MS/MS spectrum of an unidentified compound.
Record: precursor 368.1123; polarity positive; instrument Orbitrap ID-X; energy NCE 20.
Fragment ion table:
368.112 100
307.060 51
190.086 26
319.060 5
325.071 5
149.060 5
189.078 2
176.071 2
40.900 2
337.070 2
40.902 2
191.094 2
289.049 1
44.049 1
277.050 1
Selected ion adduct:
[M+H]+
Annotated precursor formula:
C20H18NO6+
Can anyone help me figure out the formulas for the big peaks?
319.060 C19H11O5+, 307.060 C18H11O5+, 190.086 C11H12NO2+
What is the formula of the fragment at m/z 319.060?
C19H11O5+
What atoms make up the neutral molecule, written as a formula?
C20H17NO6
Best-matching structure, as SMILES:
c12c(ccc3c1C(=O)OC3C1c3cc4c(cc3CCN1C)OCO4)OCO2
Name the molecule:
bicuculline
